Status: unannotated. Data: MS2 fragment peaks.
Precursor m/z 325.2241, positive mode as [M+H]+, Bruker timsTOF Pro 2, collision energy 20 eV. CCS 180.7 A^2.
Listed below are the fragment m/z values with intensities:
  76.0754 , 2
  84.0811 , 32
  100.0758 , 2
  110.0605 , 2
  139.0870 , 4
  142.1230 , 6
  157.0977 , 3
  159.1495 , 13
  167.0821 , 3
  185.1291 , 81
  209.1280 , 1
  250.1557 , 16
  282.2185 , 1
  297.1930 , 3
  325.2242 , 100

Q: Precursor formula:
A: C16H29N4O3+
Q: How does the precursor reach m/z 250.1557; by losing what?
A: C3H9NO
Q: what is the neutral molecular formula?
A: C16H28N4O3
Q: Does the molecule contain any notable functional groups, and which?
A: alcohol, tertiary amine, urea, pyrrolidine
Q: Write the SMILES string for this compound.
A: Cc1noc(C(C)C)c1NC(=O)N1CCC(N(C)CCO)C1C
